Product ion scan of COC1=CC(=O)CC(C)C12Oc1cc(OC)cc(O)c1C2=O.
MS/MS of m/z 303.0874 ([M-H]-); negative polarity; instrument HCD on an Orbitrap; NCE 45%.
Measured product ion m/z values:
122.0007:17[C6H2O3-] 178.0268:15[C9H6O4-] 205.0499:100[C11H9O4-] 218.0577:20[C12H10O4-] 257.0446:40[C14H9O5-] 273.0393:17[C14H9O6-] 288.0627:89[C15H12O6-] 303.0860:44[C16H15O6-]
